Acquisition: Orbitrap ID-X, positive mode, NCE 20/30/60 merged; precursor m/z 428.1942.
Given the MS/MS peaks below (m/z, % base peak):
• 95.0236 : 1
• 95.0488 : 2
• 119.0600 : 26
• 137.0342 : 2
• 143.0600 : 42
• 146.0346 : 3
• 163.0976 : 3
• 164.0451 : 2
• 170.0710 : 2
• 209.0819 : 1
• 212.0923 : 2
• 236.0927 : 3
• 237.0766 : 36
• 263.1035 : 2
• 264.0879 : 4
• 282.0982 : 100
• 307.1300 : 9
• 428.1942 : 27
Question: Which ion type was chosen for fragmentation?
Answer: [M+H]+
Question: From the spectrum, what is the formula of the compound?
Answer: C22H21N9O
Question: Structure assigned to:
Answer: N-PHENYL-6-{4-[4-(PYRIMIDIN-2-YL)PIPERAZINE-1-CARBONYL]-1H-IMIDAZOL-1-YL}PYRIMIDIN-4-AMINE
Question: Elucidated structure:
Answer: c1cnc(N2CCN(C(=O)c3cn(-c4cc(Nc5ccccc5)ncn4)cn3)CC2)nc1
